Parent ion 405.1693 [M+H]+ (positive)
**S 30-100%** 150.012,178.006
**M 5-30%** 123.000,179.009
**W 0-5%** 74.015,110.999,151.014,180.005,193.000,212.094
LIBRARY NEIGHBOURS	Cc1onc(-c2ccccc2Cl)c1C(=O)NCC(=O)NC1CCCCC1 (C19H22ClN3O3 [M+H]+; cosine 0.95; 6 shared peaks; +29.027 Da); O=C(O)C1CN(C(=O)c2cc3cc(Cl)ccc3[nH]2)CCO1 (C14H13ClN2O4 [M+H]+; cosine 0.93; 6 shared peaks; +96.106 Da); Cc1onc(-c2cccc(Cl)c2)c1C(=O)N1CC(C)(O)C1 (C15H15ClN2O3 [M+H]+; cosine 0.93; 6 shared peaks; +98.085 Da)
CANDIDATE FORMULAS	C20H25ClN4O3 (+1.2 ppm), C15H34Cl2N4S2 (+4.5 ppm), C13H21F5N6O3 (+6.2 ppm), C11H26FN6O7P (+8.8 ppm); 141 CHNOPSFCl formulas within 10 ppm
FORMULA	C20H25ClN4O3
FRAGMENTS	178.006 C9H5ClNO+; 150.012 C8H5ClN+; 110.999 C6H4Cl+
GROUPS	amide, urea, benzene ring, piperazine, aryl chloride
SMILES	Cc1onc(-c2ccccc2Cl)c1C(=O)N1CCN(C(=O)NC(C)(C)C)CC1
NAME	N-tert-butyl-4-[3-(2-chlorophenyl)-5-methyl-1,2-oxazole-4-carbonyl]piperazine-1-carboxamide
INSTRUMENT	Bruker timsTOF Pro 2
COLLISION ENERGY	60 eV
CCS	286.9
